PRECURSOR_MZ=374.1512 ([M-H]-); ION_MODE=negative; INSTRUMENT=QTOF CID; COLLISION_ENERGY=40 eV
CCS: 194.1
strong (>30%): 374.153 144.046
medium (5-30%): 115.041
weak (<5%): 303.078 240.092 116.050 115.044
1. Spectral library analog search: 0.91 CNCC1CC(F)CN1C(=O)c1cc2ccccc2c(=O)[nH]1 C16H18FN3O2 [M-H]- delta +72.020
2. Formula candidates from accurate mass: C22H21N3O3 (+0.5 ppm), C14H22F5N3O3 (+0.9 ppm), C16H23F2N3O5 (-5.6 ppm), C14H26ClN7OS (-6.2 ppm), C12H22ClF4N7 (+6.2 ppm); 83 CHNOPSFCl formulas within 10 ppm
3. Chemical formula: C22H21N3O3
4. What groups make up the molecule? amide; benzene ring; pyrrolidine
5. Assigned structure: Cc1cccc(NC(=O)c2ccc(-c3cnco3)cc2)c1C(=O)N1CCCC1
